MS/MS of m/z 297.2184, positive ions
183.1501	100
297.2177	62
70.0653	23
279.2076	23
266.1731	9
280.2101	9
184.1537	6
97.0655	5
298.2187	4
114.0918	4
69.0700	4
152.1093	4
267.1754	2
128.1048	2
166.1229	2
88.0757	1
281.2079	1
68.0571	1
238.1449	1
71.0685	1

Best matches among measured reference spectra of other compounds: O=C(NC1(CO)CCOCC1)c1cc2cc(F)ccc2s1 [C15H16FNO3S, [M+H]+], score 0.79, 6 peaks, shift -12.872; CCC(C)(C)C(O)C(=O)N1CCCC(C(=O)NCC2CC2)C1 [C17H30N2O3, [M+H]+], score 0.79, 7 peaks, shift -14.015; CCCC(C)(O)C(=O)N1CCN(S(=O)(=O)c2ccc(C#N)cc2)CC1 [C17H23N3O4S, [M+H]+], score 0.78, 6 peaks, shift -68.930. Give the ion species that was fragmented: [M+H]+. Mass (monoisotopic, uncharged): 296.2100. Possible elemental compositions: C16H28N2O3 (+3.8 ppm), C16H28F4 (-5.4 ppm), C21H28O (-9.8 ppm); 12 CHNOPSFCl formulas within 10 ppm. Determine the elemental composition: C16H28N2O3. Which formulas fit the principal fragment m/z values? 279.2076 C16H27N2O2+, 183.1501 C10H19N2O+, 114.0918 C6H12NO+, 97.0655 C6H9O+, 70.0653 C4H8N+. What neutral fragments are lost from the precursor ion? H2O (water) to 279.2076. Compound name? N-{2-hydroxy-3-[(1-methylcyclobutyl)formamido]propyl}-N,1-dimethylcyclobutane-1-carboxamide. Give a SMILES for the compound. C1(C)(C(=O)N(C)CC(O)CNC(=O)C2(C)CCC2)CCC1. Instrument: Bruker timsTOF Pro 2. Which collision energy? 20 eV. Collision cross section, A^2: 177.7.
